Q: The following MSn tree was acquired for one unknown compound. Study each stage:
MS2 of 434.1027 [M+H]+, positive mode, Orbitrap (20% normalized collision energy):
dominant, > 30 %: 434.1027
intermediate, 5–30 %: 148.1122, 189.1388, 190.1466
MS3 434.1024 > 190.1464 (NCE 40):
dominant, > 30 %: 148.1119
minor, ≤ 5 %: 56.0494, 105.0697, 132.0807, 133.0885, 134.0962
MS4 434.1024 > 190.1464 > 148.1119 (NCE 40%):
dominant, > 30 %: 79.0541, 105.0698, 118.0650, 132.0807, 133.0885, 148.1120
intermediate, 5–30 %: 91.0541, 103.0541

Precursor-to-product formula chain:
C20H24N3O2S3+ -(C8H6NO2S3)-> C12H18N2+ -(C2H4N)-> C10H14N+
- Which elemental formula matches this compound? C20H23N3O2S3
- Inferred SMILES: Cc1csc(-c2csc(S(=O)(=O)N3CCN(c4cccc(C)c4C)CC3)c2)n1
- Name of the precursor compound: 1-(2,3-DIMETHYLPHENYL)-4-{[4-(4-METHYL-1,3-THIAZOL-2-YL)THIOPHEN-2-YL]SULFONYL}PIPERAZINE
